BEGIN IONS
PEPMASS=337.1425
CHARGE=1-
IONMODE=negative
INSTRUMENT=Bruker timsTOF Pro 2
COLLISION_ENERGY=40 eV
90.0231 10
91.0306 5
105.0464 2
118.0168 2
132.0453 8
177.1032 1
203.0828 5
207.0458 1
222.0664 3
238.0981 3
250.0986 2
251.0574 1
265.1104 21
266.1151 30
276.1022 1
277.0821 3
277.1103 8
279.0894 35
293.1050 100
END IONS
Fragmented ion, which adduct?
[M-H]-
Which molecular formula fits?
C17H18N6O2
Report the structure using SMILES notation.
CCNC(=O)c1ccc(C)c(NC(=O)c2cnc3c(c2)nnn3C)c1
